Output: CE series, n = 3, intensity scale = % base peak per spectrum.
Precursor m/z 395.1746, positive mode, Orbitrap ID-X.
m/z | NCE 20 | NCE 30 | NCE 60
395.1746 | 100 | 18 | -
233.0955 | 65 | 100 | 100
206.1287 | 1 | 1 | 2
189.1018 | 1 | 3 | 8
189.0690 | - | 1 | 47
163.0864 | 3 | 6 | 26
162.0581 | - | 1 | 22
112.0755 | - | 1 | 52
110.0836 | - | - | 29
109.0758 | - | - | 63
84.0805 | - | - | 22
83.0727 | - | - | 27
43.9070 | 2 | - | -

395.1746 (C18H27N4O4S+) dominates at low energy and 233.0955 (C9H17N2O3S+) at high energy.
1. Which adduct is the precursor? [M+H]+
2. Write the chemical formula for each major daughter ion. 233.0955 C9H17N2O3S+, 189.0690 C7H13N2O2S+, 163.0864 C9H11N2O+, 162.0581 C6H12NO2S+, 112.0755 C6H10NO+, 110.0836 C6H10N2+, 109.0758 C6H9N2+, 84.0805 C5H10N+
3. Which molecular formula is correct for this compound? C18H26N4O4S
4. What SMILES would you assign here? C1CN(S(C)(=O)=O)CCC1C(=O)NCCn1nc(C)c(-c2ccco2)c1C
